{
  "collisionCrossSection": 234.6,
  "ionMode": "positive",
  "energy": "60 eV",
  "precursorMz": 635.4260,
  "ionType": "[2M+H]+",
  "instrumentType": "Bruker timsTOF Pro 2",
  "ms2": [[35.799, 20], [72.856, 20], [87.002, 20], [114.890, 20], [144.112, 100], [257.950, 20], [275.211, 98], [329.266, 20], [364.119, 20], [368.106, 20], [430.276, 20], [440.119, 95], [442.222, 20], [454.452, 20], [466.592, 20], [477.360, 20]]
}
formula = C18H27N3O2
precursor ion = C36H55N6O4+
fragments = 275.211 C17H27N2O+; 144.112 C6H14N3O+
smiles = CC(C)C(CC(=O)N1CCCN(C(N)=O)CC1)c1ccccc1
